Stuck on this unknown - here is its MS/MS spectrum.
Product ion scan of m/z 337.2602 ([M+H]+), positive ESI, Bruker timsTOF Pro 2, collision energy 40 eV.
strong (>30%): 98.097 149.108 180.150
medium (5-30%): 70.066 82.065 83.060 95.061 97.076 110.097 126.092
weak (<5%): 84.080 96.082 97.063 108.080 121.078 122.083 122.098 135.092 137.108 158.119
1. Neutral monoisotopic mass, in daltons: 336.2525
2. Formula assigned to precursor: C18H33N4O2+
3. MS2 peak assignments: 180.150 C10H18N3+; 149.108 C9H13N2+; 126.092 C7H12NO+; 110.097 C7H12N+; 98.097 C6H12N+; 95.061 C5H7N2+; 83.060 C4H7N2+; 82.065 C5H8N+
4. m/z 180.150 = C10H18N3+
5. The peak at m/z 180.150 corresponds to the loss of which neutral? C8H15NO2
6. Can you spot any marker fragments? 84.080 = tetrahydropyridinium (piperidine type)
7. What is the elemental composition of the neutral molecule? C18H32N4O2
8. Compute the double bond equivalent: 5
9. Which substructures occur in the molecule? methoxy, secondary amine, tertiary amine, piperidine, imidazole
10. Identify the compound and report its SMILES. COC1(CNCC2CCCN(C)C2c2cncn2C)CCOCC1
11. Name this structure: [(4-methoxyoxan-4-yl)methyl]({[(2R,3S)-1-methyl-2-(1-methyl-1H-imidazol-5-yl)piperidin-3-yl]methyl})amine
